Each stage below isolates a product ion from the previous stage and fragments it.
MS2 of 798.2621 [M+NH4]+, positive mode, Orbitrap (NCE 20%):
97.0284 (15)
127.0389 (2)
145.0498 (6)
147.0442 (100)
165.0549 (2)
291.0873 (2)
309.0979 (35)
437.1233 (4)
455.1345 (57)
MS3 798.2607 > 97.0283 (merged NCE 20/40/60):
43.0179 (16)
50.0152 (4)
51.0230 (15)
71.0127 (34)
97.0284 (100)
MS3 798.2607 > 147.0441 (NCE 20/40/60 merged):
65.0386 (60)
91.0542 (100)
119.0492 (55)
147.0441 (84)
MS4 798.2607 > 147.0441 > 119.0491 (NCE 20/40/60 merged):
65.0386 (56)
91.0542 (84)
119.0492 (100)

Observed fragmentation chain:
C39H44NO17+ -(C34H39NO15)-> C5H5O2+
C39H44NO17+ -(C30H37NO15)-> C9H7O2+ -(CO)-> C8H7O+
1. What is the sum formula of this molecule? C39H40O17
2. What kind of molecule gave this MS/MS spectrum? Cinnamic acids and derivatives / Hydroxycinnamic acids and derivatives
3. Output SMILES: O=C(C=Cc1ccc(O)cc1)OCC1OC(OC2(CO)OC(CO)C(OC(=O)C=Cc3ccc(O)cc3)C2O)C(OC(=O)C=Cc2ccc(O)cc2)C(O)C1O
4. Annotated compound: Myricadenin A
